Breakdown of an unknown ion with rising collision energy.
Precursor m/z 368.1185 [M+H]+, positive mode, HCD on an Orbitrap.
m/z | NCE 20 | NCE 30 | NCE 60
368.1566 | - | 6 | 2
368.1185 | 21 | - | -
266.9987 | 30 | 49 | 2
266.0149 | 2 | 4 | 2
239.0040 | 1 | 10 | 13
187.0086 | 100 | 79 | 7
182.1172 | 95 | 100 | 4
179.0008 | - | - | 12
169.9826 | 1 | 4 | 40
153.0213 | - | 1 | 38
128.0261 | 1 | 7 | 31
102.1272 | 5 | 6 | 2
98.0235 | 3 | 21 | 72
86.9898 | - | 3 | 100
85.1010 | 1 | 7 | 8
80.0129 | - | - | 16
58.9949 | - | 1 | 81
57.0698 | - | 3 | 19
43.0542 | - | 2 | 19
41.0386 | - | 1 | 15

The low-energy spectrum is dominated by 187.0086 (C7H8ClN2S+), the high-energy spectrum by 86.9898 (C3H3OS+).
1. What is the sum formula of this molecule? C17H22ClN3O2S
2. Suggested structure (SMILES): CCCCCCNC(=O)CC1SC(Nc2ccc(Cl)cc2)=NC1=O
